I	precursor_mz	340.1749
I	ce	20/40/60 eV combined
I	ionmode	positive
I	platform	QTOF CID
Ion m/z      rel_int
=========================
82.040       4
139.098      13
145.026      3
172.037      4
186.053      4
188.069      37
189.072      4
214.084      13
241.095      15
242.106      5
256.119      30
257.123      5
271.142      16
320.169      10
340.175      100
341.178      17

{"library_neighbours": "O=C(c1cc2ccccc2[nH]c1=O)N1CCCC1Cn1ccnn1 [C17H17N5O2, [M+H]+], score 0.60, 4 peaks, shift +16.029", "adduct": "[M+H]+", "candidate_formulas": "C11H26FN7S2 (+0.3 ppm), C16H20F3N5 (+1.6 ppm), C10H25N7O4S (-3.7 ppm); 31 CHNOPSFCl formulas within 10 ppm", "formula": "C16H20F3N5", "fragments": "320.169 C16H20F2N5+; 271.142 C14H18F3N2+; 256.119 C13H15F3N2+; 241.095 C12H12F3N2+; 214.084 C11H11F3N+; 188.069 C9H9F3N+; 172.037 C8H5F3N+; 139.098 C6H11N4+", "rdbe": "8", "smiles": "CC1CN(c2ccc(C(F)(F)F)cc2)CC(C)N1Cc1nc[nH]n1"}
